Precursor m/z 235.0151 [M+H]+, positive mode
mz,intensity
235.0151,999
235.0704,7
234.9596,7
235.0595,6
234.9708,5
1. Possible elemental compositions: C10H3FN2O4 (+0.6 ppm), C7H8Cl2N4O (+1.3 ppm), C8H5F3N2OS (+1.5 ppm), C11H7O4P (-1.6 ppm), C7H4F2N2O5 (-4.3 ppm); 13 CHNOPSFCl formulas within 5 ppm
2. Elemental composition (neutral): C8H5F3N2OS
3. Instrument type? Orbitrap ID-X
4. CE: 20% (normalized)
